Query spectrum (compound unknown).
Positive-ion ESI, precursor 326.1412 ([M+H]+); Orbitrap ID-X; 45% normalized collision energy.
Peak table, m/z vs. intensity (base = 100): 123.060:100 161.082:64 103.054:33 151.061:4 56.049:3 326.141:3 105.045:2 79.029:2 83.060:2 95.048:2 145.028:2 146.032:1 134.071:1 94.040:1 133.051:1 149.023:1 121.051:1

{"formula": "C17H16FN5O", "smiles": "O=C(NCCc1ccc(F)cc1)c1ccc2nnc(C3CC3)n2n1"}
